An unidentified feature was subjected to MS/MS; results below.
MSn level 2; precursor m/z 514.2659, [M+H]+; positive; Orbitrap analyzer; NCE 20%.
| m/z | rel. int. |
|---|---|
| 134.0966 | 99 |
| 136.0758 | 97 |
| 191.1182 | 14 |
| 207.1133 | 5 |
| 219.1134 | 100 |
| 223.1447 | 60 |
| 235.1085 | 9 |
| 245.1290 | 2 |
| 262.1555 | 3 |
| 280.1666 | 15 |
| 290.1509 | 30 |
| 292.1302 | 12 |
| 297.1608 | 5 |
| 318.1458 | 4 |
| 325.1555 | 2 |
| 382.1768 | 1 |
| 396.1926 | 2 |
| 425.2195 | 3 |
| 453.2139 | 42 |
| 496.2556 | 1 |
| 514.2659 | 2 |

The [M+H]+ assignment implies a neutral mass of 514.2659 - 1.0073 = 513.2586 Da.
98 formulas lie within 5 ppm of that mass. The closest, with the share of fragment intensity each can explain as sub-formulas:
C24H37F2N5O3S +0.2 ppm, 100%
C26H35N5O6 -0.2 ppm, 100%
C17H37FN9O6P -0.4 ppm, 100%
C25H41FN3O3PS -0.8 ppm, 100%
Candidate C26H35N5O6 preferred (-0.2 ppm, RDBE 12); candidates such as C24H37F2N5O3S achieve the same coverage only with more heteroatom kinds.
Here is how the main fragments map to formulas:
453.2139 C24H29N4O5+, loss of C2H7NO
223.1447 C12H19N2O2+, loss of C14H17N3O4
219.1134 C12H15N2O2+, loss of C14H21N3O4
136.0758 C8H10NO+, loss of C18H26N4O5; tyrosine immonium
134.0966 C9H12N+, loss of C17H24N4O6
These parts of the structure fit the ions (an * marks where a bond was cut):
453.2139 *C(=O)C(Cc1ccccc1)N(C)C(=O)CNC(=O)C(C)NC(=O)C(N)Cc1ccc(O)cc1
223.1447 *N(C)C(Cc1ccccc1)C(=O)NCCO
219.1134 *N(C)C(Cc1ccccc1)C(=O)NCCO
136.0758 *C(N)Cc1ccc(O)cc1
Structural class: Organic acids and derivatives > Carboxylic acids and derivatives > Amino acids, peptides, and analogues
Identity: DAMGO, C26H35N5O6, structure CC(NC(=O)C(N)Cc1ccc(O)cc1)C(=O)NCC(=O)N(C)C(Cc1ccccc1)C(=O)NCCO.
